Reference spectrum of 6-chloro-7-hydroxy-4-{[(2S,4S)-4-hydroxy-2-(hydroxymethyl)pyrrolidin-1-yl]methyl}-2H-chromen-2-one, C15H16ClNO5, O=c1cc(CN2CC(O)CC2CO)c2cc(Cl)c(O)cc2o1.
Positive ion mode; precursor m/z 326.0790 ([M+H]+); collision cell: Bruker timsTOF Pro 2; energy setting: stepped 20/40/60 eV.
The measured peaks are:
DOMINANT (30-100%) | 181.0057 [C9H6ClO2+] 326.0792 [C15H17ClNO5+]
INTERMEDIATE (5-30%) | 89.0389 125.0152 [C7H6Cl+] 148.0525 153.0105 [C8H6ClO+] 197.0008 [C9H6ClO3+] 209.0006 [C10H6ClO3+] 290.0583 [C15H13ClNO3+] 308.0687 [C15H15ClNO4+]
CCS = 173.9
